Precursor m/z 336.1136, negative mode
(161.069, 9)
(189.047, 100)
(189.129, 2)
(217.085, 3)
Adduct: [M-H]-
Formula: C19H16FN3O2
Precursor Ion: C19H15FN3O2-
Fragments: 189.047 C10H6FN2O-
Groups: amide, benzene ring, aryl fluoride
Smiles: O=C(CCn1nc(-c2ccc(F)cc2)ccc1=O)Nc1ccccc1
Instrument: Bruker timsTOF Pro 2
Collision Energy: 20/40/60 eV combined
Ccs: 195.5
